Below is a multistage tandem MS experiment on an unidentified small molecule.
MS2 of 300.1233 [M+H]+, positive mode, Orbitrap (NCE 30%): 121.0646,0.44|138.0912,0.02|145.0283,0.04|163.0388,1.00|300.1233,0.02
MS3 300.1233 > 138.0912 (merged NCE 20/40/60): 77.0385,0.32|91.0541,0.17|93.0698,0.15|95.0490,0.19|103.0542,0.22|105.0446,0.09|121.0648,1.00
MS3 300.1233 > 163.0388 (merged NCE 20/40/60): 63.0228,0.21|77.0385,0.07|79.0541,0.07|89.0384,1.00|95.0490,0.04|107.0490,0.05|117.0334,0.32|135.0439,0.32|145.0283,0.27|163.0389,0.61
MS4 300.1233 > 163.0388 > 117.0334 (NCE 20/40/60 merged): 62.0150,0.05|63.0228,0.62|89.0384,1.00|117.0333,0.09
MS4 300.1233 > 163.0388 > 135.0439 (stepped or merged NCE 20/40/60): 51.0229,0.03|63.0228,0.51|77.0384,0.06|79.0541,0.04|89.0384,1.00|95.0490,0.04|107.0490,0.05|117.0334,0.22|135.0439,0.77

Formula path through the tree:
C17H18NO4+ -(C9H6O3)-> C8H12NO+
C17H18NO4+ -(C8H11NO)-> C9H7O3+ -(CH2O2)-> C8H5O+
C17H18NO4+ -(C8H11NO)-> C9H7O3+ -(CO)-> C8H7O2+
formula: C17H17NO4
smiles: O=C(C=Cc1ccc(O)c(O)c1)NCCc1ccc(O)cc1
name: n-trans-caffeoyltyramine
